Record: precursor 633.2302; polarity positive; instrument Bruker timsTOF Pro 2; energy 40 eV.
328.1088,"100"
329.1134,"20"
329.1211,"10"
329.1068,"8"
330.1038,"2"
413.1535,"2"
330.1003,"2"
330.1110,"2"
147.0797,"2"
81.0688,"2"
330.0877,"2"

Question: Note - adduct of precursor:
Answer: [2M+Na]+
Question: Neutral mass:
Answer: 305.1198
Question: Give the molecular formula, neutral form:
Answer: C15H19N3O2S
Question: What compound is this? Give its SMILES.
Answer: c12ccc(S(=O)(=O)Nc3cc(CCC)[nH]n3)cc1CCC2
